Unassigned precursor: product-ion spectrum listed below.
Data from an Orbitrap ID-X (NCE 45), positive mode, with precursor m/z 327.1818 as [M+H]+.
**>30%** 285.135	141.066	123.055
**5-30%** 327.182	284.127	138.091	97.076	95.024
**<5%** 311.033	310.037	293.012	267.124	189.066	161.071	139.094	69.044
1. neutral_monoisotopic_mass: 326.1743
2. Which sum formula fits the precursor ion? C18H23N4O2+
3. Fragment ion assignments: 285.135 C15H17N4O2+, 284.127 C15H16N4O2+, 267.124 C15H15N4O+, 189.066 C10H9N2O2+, 123.055 C6H7N2O+, 97.076 C5H9N2+, 95.024 C4H3N2O+
4. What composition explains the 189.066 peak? C10H9N2O2+
5. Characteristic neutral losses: C3H6 (propene) to 285.135
6. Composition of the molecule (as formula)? C18H22N4O2
7. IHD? 10
8. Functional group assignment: amide, lactam, benzene ring, pyrazole
9. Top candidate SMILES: CCCN1C(=O)CCc2cc(NC(=O)c3ccn(CC)n3)ccc21
10. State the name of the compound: 1-ETHYL-N-(2-OXO-1-PROPYL-1,2,3,4-TETRAHYDROQUINOLIN-6-YL)-1H-PYRAZOLE-3-CARBOXAMIDE
